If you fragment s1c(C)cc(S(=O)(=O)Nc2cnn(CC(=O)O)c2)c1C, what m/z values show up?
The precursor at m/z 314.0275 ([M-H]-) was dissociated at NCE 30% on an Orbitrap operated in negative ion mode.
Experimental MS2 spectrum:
# DOMINANT, > 30 %
111.0269	174.9886	270.0370
# INTERMEDIATE, 5–30 %
63.9619	110.0191	160.0180	173.9809
